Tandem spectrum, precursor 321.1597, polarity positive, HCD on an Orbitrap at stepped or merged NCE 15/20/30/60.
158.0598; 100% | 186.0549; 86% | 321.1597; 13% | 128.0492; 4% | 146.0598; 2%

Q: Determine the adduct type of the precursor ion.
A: [M+H]+
Q: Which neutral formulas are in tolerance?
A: C20H20N2O2 (-0.2 ppm), C14H25ClF4O (-1.8 ppm), C13H20N8S (-2.3 ppm); 18 CHNOPSFCl formulas within 5 ppm
Q: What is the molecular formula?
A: C20H20N2O2
Q: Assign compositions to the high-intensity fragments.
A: 186.0549 C11H8NO2+, 158.0598 C10H8NO+, 128.0492 C9H6N+
Q: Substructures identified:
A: amide; benzene ring; pyridine
Q: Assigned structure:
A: Cc1cc(C)c(NC(=O)COc2cccc3cccnc23)c(C)c1
